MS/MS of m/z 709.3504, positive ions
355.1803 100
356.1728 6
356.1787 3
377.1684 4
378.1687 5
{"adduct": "[2M+H]+", "formula": "C16H26N4O3S", "instrument": "Bruker timsTOF Pro 2", "collision_energy": "20 eV", "ccs": "251.0"}
